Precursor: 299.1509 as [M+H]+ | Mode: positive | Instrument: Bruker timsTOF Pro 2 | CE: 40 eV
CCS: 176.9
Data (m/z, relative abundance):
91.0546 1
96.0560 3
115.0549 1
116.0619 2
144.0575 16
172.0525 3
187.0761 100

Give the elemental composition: C16H18N4O2. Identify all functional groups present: amide; benzene ring; furan. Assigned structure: CC(C)c1ccc2occ(C(=O)NCc3ncn(C)n3)c2c1. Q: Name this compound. N-[(1-methyl-1H-1,2,4-triazol-3-yl)methyl]-5-(propan-2-yl)-1-benzofuran-3-carboxamide.
